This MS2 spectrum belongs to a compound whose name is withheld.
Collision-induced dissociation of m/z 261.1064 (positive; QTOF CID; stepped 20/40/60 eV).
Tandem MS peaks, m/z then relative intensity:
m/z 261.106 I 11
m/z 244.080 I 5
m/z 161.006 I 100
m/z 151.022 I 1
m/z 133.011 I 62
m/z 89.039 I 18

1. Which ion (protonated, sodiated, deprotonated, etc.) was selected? [M+H]+
2. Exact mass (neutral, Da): 260.0983
3. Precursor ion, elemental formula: C14H17N2OS+
4. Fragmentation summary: 244.080 C14H14NOS+, 161.006 C9H5OS+, 133.011 C8H5S+
5. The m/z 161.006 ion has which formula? C9H5OS+
6. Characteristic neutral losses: H3N (ammonia) to 244.080
7. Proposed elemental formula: C14H16N2OS
8. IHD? 8
9. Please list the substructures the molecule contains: amide, primary amine, benzene ring, piperidine, thiophene
10. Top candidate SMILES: NC1CCN(C(=O)c2ccc3sccc3c2)CC1
